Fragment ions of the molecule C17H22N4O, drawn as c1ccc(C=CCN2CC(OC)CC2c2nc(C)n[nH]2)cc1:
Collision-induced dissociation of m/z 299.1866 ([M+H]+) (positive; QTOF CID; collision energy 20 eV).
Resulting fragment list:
strong (>30%): 117.070 [C9H9+] 181.109 [C8H13N4O+] 299.187 [C17H23N4O+]
medium (5-30%): 149.083 [C7H9N4+]
weak (<5%): 115.055 [C9H7+] 164.083 [C8H10N3O+]
Ion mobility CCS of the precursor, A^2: 174.9
